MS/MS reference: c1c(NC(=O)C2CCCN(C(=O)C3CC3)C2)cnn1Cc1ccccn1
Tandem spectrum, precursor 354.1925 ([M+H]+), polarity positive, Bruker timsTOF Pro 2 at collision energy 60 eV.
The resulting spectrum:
| m/z | Height | ion |
| ----- | ----- | ----- |
| 65.0389 | 34 | C5H5+ |
| 67.0540 | 21 | C5H7+ |
| 69.0335 | 82 | C4H5O+ |
| 69.0701 | 28 | C5H9+ |
| 84.0810 | 999 | C5H10N+ |
| 92.0496 | 315 | C6H6N+ |
| 94.0651 | 27 | C6H8N+ |
| 112.0760 | 426 | C6H10NO+ |
| 119.0605 | 22 | C7H7N2+ |
| 131.0602 | 57 |  |
| 152.1060 | 22 | C9H14NO+ |
| 158.0715 | 83 | C9H8N3+ |
| 160.0861 | 38 | C9H10N3+ |
| 175.0984 | 278 | C9H11N4+ |
Collision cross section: 188.1
